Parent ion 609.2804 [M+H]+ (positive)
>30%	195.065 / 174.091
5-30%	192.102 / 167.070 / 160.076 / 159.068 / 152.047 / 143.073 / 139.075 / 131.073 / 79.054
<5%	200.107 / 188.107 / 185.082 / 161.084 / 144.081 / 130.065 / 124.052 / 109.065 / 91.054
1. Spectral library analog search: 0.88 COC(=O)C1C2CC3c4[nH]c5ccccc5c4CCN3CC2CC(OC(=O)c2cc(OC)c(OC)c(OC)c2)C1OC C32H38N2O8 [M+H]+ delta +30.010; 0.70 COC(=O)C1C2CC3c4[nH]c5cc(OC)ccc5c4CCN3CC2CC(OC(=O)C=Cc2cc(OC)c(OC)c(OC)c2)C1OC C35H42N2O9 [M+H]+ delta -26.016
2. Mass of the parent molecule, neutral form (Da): 608.2734
3. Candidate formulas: C33H40N2O9 (-0.4 ppm), C29H44F3O8P (+0.9 ppm), C26H38ClFN10O4 (-3.1 ppm); 287 CHNOPSFCl formulas within 5 ppm
4. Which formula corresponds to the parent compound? C33H40N2O9
5. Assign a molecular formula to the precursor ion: C33H41N2O9+
6. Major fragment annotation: 195.065 C10H11O4+; 174.091 C11H12NO+; 167.070 C9H11O3+; 160.076 C10H10NO+; 159.068 C10H9NO+; 152.047 C8H8O3+; 143.073 C10H9N+; 139.075 C8H11O2+
7. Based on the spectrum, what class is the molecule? Alkaloids and derivatives / Yohimbine alkaloids
8. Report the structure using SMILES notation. COC(=O)C1C2CC3c4[nH]c5cc(OC)ccc5c4CCN3CC2CC(OC(=O)c2cc(OC)c(OC)c(OC)c2)C1OC
9. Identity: reserpine
10. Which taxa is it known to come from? Rauvolfia serpentina, Rauvolfia verticillata, Alstonia constricta and others
11. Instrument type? Orbitrap ID-X
12. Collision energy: NCE 60%
